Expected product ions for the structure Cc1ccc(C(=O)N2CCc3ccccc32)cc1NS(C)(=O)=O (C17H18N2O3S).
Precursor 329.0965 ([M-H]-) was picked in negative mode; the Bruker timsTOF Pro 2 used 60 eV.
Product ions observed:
63.963 1000; 116.052 892; 78.987 537; 118.067 351; 104.050 247; 183.035 61; 76.972 34; 103.042 26
